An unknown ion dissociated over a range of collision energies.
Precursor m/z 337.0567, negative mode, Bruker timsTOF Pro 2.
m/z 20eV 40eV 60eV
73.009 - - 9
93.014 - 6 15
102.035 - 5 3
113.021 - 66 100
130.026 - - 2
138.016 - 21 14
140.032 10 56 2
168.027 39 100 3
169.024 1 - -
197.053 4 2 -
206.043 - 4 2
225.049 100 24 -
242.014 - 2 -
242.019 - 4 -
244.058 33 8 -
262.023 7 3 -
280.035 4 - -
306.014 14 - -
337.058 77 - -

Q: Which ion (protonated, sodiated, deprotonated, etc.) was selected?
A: [M-H]-
Q: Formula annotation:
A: C16H13ClF2N2O2
Q: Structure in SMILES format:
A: CNC(=O)C(NC(=O)c1ccccc1Cl)c1ccc(F)c(F)c1
